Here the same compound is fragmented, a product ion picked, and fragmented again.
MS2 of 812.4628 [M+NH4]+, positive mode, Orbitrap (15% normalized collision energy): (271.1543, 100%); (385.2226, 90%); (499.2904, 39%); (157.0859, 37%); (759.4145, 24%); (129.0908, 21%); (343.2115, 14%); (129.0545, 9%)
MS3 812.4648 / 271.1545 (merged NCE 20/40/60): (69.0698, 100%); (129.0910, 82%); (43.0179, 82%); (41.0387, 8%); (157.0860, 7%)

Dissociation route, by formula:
C38H70NO17+, minus C24H47NO12 gives C14H23O5+
Empirical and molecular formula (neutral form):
C38H66O17
Connectivity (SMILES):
CCC(C)C(OC(C)=O)C(=O)OC(C(=O)OC(C(=O)OC(C(=O)OC(C(=O)OCC(O)C(O)C(O)C(O)CO)C(C)CC)C(C)CC)C(C)CC)C(C)CC
